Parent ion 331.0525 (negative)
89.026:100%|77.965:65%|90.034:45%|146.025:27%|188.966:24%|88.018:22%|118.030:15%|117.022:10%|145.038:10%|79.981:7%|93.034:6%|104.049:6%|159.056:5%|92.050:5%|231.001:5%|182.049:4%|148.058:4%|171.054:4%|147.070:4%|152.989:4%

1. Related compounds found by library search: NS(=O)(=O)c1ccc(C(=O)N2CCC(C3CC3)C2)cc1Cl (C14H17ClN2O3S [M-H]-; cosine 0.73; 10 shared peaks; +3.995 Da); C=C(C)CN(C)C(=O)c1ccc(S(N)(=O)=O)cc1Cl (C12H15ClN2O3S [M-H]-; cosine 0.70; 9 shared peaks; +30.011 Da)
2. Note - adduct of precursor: [M-H]-
3. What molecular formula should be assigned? C13H17ClN2O4S
4. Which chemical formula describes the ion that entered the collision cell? C13H16ClN2O4S-
5. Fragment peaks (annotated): 93.034 C6H5O-; 79.981 H2NO2S-; 77.965 NO2S-
6. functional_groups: amide, sulfonamide, benzene ring, aryl chloride
7. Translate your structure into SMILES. CN(CC1CCCO1)C(=O)c1ccc(S(N)(=O)=O)cc1Cl
8. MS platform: Bruker timsTOF Pro 2
9. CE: 60 eV
10. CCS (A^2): 188.8
